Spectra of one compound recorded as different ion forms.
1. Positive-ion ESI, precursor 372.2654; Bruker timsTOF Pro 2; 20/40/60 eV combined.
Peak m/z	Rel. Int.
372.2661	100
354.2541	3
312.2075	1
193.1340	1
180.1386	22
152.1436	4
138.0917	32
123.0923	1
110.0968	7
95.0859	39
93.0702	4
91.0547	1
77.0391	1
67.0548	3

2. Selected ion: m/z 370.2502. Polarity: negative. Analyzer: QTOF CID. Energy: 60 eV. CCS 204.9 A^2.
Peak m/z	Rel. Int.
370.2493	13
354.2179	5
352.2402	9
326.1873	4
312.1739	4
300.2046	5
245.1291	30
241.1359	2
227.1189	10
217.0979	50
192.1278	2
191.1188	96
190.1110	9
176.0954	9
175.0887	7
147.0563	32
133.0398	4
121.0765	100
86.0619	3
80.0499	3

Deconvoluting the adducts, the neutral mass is 371.2581 from 372.2654 as [M+H]+, 371.2575 from 370.2502 as [M-H]-.
- Top-ranked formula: C22H33N3O2
- Key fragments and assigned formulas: from the [M+H]+ precursor, 180.1386 C11H18NO+; 138.0917 C8H12NO+; 110.0968 C7H12N+; 95.0859 C7H11+; 93.0702 C7H9+
- Resolved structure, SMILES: Cc1ccc(NC(=O)C(C)C)cc1NC(=O)C1CC2CCC(C1)N2C(C)C
